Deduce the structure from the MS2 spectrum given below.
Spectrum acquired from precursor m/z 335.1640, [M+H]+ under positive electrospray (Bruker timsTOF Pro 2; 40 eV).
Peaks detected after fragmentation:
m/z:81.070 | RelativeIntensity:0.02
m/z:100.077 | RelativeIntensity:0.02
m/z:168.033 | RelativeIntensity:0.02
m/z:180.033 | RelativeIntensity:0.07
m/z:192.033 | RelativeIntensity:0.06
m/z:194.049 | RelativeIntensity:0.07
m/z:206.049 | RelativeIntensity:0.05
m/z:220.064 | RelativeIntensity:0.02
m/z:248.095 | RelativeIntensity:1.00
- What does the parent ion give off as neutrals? C4H9NO (morpholine) to 248.095
- Which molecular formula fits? C17H23ClN4O
- Best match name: 5-chloro-2-methyl-6-{2-[(morpholin-4-yl)methyl]piperidin-1-yl}pyridine-3-carbonitrile
- Resolved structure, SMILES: c1(C#N)cc(Cl)c(N2CCCCC2CN2CCOCC2)nc1C
